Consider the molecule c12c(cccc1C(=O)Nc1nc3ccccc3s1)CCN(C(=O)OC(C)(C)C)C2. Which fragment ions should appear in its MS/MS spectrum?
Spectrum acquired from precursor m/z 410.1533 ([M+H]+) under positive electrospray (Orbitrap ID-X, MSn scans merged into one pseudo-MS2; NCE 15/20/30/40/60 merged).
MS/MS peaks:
BIG PEAKS (> 30 %): 160.075 [C10H10NO+]; 310.101 [C17H16N3OS+]; 354.090 [C18H16N3O3S+]
MID-SIZE PEAKS (5–30 %): 103.054 [C8H7+]; 105.070 [C8H9+]; 115.054 [C9H7+]; 117.057 [C8H7N+]; 133.065 [C9H9O+]; 204.065 [C11H10NO3+]; 410.152 [C22H24N3O3S+]
SMALL PEAKS (≤ 5 %): 142.065 [C10H8N+]; 336.080 [C18H14N3O2S+]
